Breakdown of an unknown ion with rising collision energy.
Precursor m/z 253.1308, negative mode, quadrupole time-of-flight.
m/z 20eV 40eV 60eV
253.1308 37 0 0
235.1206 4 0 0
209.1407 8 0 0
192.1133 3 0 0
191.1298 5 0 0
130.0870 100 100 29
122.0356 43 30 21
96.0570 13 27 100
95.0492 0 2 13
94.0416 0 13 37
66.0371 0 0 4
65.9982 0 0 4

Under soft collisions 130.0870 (C6H12NO2-) leads; under hard collisions 96.0570 (C4H6N3-) leads.
Adduct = [M-H]-
Fragments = 130.0870 C6H12NO2-; 122.0356 C5H4N3O-; 96.0570 C4H6N3-; 95.0492 C6H7O-; 94.0416 C4H4N3-
Formula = C11H18N4O3
Smiles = Cc1n[nH]c(CC(=O)NC(CC(C)C)C(=O)O)n1
Name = (2R)-4-methyl-2-[2-(3-methyl-1H-1,2,4-triazol-5-yl)acetamido]pentanoic acid
